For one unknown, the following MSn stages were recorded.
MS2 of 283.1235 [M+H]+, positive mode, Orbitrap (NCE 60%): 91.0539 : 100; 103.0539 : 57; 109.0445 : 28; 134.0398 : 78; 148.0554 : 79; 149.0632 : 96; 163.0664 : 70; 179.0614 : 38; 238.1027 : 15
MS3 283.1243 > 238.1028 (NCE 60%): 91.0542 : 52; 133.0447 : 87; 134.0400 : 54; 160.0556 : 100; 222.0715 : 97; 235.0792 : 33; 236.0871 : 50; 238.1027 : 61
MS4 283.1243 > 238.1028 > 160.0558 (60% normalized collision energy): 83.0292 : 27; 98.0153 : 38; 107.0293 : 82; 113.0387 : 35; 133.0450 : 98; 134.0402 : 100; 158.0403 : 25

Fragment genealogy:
C17H16FN2O+ -(CH3NO)-> C16H13FN+ -(C6H6)-> C10H7FN+
- Chemical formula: C17H15FN2O
- SMILES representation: c1c(F)ccc2c1C(C)=NC(Cc1ccccc1)C(=O)N2
